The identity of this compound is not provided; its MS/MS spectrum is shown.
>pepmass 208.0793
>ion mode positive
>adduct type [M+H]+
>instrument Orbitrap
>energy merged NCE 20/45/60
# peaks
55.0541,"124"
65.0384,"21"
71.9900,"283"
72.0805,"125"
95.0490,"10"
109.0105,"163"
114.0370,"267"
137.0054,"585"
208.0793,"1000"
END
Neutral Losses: C4H9N (pyrrolidine) to 137.0054
Formula: C11H13NOS
Smiles: Oc1ccccc1C(=S)N1CCCC1
Name: K-Ras-IN-1
